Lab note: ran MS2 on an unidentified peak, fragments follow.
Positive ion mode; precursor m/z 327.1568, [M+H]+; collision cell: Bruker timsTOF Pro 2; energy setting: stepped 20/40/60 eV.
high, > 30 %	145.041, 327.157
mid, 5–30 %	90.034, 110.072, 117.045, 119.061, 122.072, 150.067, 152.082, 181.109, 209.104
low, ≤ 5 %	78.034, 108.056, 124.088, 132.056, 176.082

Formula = C16H18N6O2
Smiles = CN(CC1OCCC1c1ncn[nH]1)C(=O)c1cnc2ccccn12
Name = N-methyl-N-{[(2S,3S)-3-(1H-1,2,4-triazol-5-yl)oxolan-2-yl]methyl}imidazo[1,2-a]pyridine-3-carboxamide
